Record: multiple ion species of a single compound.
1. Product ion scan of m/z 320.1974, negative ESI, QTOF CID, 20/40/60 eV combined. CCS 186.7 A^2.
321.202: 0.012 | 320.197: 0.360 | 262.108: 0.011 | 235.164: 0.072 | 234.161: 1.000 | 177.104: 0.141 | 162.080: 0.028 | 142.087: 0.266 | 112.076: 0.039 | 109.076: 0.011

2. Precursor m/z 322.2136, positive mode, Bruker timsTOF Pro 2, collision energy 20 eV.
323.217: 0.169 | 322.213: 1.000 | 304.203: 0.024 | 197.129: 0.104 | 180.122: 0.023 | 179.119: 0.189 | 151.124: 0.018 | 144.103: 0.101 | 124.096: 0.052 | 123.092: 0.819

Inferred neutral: 321.2047 from 320.1974 as [M-H]-, 321.2063 from 322.2136 as [M+H]+
Formula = C17H27N3O3
Fragments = from the [M+H]+ precursor, 179.119 C10H15N2O+; 144.103 C7H14NO2+; 123.092 C7H11N2+
Smiles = Cc1nn(C)c(C)c1CC(C)C(=O)N(CC(C)C(=O)O)C1CC1
